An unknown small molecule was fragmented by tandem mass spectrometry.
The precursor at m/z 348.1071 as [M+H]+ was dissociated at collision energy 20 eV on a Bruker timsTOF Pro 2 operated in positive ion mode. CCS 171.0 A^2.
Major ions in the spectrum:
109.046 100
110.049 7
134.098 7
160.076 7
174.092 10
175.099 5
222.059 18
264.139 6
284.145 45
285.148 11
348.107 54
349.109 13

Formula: C18H18FNO3S
Groups: amide; benzene ring; aryl fluoride
Smiles: c1cccc(CS(=O)(=O)CC(=O)N2CCc3ccccc3C2)c1F
